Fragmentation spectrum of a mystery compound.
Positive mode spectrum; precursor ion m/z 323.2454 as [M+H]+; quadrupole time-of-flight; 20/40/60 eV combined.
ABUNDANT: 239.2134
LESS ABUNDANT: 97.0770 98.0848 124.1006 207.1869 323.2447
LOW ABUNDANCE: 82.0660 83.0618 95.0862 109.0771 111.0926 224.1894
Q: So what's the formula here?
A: C17H30N4O2
Q: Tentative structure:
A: COC(CN1CCN(C)C(c2nc(C)no2)C1)C1CCCCC1
